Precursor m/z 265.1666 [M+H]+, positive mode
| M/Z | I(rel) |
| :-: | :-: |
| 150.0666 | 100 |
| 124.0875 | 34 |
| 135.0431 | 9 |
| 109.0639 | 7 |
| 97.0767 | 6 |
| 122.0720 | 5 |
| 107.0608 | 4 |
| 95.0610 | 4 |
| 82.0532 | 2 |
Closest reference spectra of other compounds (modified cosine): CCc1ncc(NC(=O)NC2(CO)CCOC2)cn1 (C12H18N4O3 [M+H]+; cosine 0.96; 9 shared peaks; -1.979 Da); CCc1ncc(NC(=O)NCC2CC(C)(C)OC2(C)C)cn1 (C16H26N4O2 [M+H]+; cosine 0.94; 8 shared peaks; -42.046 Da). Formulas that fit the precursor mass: C10H21FN4O3 (-1.7 ppm), C13H20N4O2 (+2.6 ppm), C13H28OS2 (+4.4 ppm), C8H21ClN8 (+5.9 ppm); 7 CHNOPSFCl formulas within 10 ppm. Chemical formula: C13H20N4O2. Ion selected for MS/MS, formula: C13H21N4O2+. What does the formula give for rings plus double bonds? 6. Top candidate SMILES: CCc1ncc(NC(=O)NC2CCOC2(C)C)cn1. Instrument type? Bruker timsTOF Pro 2. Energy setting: 40 eV. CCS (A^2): 165.4.
